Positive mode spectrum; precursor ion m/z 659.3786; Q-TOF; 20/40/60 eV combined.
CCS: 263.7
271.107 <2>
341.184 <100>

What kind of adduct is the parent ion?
[2M+Na]+
Give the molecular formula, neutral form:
C18H26N2O3
Major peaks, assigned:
341.184 C18H26N2NaO3+
Which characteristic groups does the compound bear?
carboxylic acid, amide, tertiary amine, benzene ring, piperazine
Compound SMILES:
CCC(C)(C)N1CCN(C(=O)Cc2cccc(C(=O)O)c2)CC1
